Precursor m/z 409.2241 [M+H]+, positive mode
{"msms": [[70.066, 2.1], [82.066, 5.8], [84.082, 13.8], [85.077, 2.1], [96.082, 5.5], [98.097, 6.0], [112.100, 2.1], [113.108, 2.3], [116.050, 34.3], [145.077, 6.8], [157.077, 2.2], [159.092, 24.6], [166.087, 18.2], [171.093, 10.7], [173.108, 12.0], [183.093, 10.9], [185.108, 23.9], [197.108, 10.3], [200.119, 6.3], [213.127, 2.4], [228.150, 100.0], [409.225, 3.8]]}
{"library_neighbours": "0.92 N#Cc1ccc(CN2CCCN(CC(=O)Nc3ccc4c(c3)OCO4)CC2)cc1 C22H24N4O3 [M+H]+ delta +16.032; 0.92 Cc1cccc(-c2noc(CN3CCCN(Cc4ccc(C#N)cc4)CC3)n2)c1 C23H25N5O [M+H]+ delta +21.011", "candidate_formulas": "C10H27F3N10O4 (-0.1 ppm), C23H28N4O3 (+1.7 ppm), C13H26F2N10O3 (+2.7 ppm), C11H25F5N10O (+8.6 ppm), C20H30ClFN6 (-8.9 ppm); 75 CHNOPSFCl formulas within 10 ppm", "formula": "C23H28N4O3", "fragments": "228.150 C14H18N3+, 185.108 C12H13N2+, 183.093 C12H11N2+, 173.108 C11H13N2+, 166.087 C9H12NO2+, 159.092 C10H11N2+, 116.050 C8H6N+, 84.082 C5H10N+", "smiles": "COc1ccc(NC(=O)CN2CCCN(Cc3ccc(C#N)cc3)CC2)cc1OC", "name": "2-{4-[(4-cyanophenyl)methyl]-1,4-diazepan-1-yl}-N-(3,4-dimethoxyphenyl)acetamide", "instrument": "Bruker timsTOF Pro 2", "collision_energy": "40 eV", "ccs": "200.8"}
